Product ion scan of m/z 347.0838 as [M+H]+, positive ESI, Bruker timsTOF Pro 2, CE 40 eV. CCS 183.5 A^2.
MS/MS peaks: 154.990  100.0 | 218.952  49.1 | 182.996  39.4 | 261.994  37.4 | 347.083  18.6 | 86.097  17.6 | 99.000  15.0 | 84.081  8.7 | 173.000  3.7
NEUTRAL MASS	346.0754
FORMULA	C14H19ClN2O4S
SMILES	COC(=O)c1ccc(S(=O)(=O)NCCN2CCCC2)cc1Cl
